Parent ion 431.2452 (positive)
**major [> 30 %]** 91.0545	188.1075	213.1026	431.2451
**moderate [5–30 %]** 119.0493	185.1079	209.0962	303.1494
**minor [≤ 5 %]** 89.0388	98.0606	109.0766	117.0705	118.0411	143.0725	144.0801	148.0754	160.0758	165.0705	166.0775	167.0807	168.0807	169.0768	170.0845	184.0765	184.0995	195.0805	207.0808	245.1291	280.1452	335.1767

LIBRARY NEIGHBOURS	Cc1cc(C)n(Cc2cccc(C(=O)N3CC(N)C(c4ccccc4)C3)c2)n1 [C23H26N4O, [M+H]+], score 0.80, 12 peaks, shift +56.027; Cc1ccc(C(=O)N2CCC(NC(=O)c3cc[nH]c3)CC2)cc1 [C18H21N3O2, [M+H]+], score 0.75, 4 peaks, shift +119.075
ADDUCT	[M+H]+
FORMULA	C26H30N4O2
FRAGMENTS	335.1767 C21H23N2O2+, 303.1494 C20H19N2O+, 213.1026 C13H13N2O+, 188.1075 C12H14NO+, 185.1079 C12H13N2+, 170.0845 C11H10N2+, 119.0493 C8H7O+, 91.0545 C7H7+
SMILES	c1c(Cn2nc(C)cc2C)cccc1C(=O)N1CC2OCCN(Cc3ccccc3)C2C1
INSTRUMENT	Bruker timsTOF Pro 2
COLLISION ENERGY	stepped 20/40/60 eV
CCS	204.8
